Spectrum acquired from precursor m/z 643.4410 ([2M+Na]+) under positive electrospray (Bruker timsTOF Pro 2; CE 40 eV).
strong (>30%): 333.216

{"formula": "C17H30N2O3"}
